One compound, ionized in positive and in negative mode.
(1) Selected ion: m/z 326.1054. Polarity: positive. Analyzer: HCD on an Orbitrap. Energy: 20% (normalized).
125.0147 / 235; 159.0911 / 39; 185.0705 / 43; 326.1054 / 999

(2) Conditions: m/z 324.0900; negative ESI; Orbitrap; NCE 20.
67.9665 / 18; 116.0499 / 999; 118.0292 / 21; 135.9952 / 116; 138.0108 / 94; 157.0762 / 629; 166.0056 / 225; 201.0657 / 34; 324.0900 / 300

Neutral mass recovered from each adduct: 325.0981 from 326.1054 as [M+H]+; 325.0973 from 324.0900 as [M-H]-.
Question: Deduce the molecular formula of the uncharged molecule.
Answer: C18H16ClN3O
Question: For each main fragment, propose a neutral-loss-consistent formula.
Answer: from the [M-H]- precursor, 166.0056 C8H5ClNO-, 157.0762 C10H9N2-, 138.0108 C7H5ClN-, 116.0499 C8H6N-
Question: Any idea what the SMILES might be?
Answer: Cc1cc(C(=O)NCc2ccc(Cl)cc2)n(-c2ccccc2)n1
Question: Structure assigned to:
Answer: N-[(4-CHLOROPHENYL)METHYL]-3-METHYL-1-PHENYL-1H-PYRAZOLE-5-CARBOXAMIDE
